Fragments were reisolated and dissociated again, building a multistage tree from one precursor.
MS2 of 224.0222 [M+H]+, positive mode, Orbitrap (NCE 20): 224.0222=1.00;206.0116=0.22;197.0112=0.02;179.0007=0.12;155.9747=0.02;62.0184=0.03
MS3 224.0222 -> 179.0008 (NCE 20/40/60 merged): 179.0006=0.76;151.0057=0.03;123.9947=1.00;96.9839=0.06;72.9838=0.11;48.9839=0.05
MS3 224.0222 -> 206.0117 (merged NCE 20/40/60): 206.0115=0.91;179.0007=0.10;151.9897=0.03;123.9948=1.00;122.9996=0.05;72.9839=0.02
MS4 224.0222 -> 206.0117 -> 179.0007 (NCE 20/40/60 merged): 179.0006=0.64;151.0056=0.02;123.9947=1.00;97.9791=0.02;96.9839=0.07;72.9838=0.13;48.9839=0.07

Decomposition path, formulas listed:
C9H7ClN3O2+ -(CH3NO)-> C8H4ClN2O+
C9H7ClN3O2+ -(H2O)-> C9H5ClN3O+ -(CHN)-> C8H4ClN2O+
Formula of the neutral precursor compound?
C9H6ClN3O2
Structure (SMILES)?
O=C(O)c1cc(Cl)ccc1-n1cncn1
Compound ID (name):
5-CHLORO-2-(1H-1,2,4-TRIAZOL-1-YL)BENZOIC ACID
